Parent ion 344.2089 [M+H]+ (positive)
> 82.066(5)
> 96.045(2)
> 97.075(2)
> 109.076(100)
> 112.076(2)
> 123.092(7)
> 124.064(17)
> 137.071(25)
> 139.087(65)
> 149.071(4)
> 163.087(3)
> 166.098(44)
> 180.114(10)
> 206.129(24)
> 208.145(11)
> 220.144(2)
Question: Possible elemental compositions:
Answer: C18H25N5O2 (+2.3 ppm), C15H26F5N3 (-8.9 ppm), C11H30N5O5P (+9.2 ppm); 28 CHNOPSFCl formulas within 10 ppm
Question: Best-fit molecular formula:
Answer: C18H25N5O2
Question: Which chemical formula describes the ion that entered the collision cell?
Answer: C18H26N5O2+
Question: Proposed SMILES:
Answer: c1cnc(N(C)C)c(OC2CCN(C(=O)Cn3nc(C)cc3C)C2)c1
Question: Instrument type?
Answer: Bruker timsTOF Pro 2
Question: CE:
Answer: 40 eV
Question: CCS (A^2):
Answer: 171.7
